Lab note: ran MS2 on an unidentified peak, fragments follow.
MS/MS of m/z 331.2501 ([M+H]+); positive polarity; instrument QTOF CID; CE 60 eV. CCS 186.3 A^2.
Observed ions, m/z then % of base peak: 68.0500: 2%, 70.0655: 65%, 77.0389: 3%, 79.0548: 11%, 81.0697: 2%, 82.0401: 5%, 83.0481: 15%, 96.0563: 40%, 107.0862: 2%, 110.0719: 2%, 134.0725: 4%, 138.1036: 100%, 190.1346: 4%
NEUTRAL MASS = 330.2420
PRECURSOR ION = C19H31N4O+
FRAGMENTS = 138.1036 C7H12N3+; 96.0563 C4H6N3+; 83.0481 C5H7O+; 79.0548 C6H7+; 70.0655 C4H8N+
DIAGNOSTIC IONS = 70.0655 = pyrrolinium (proline/pyrrolidine immonium)
FORMULA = C19H30N4O
RDBE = 7
GROUPS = amide, pyrrolidine
SMILES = O=C(CCC1CCCC1)N1CCCC1c1nnc2n1CCCCC2
